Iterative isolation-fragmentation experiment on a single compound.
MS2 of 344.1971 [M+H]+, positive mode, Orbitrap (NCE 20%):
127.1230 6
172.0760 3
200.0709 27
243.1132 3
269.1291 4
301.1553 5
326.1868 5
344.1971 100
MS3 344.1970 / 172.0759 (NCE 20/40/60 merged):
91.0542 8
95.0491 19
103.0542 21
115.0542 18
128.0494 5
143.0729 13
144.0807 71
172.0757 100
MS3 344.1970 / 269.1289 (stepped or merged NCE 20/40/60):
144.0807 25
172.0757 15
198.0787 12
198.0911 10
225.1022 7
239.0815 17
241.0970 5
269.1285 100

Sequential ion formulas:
C19H26N3O3+, minus C8H16N2O2 gives C11H10NO+
C19H26N3O3+, minus C3H9NO gives C16H17N2O2+
1. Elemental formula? C19H25N3O3
2. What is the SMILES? Cc1c(C(=O)N2CCN(CC(C)O)CC2)c2ccccc2n(C)c1=O
